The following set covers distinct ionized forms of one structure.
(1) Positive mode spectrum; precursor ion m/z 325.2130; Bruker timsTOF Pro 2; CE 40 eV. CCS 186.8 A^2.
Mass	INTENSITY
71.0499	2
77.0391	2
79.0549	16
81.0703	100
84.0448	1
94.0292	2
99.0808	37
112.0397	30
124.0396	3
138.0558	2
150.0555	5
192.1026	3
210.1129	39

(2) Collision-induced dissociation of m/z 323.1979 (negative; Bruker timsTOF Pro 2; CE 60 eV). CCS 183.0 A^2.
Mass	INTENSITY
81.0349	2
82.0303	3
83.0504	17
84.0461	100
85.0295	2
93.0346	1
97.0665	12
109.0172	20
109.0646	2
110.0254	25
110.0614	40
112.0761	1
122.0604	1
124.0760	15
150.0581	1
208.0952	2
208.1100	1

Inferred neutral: 324.2057 from 325.2130 as [M+H]+, 324.2052 from 323.1979 as [M-H]-
Anyone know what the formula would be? C17H28N2O4
Peak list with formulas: from the [M+H]+ precursor, 210.1129 C11H16NO3+; 112.0397 C5H6NO2+; 99.0808 C6H11O+; 81.0703 C6H9+; 79.0549 C6H7+
Write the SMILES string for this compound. O=C(NC1CCCOCC1)C1CC1C(=O)NC1CCCOCC1
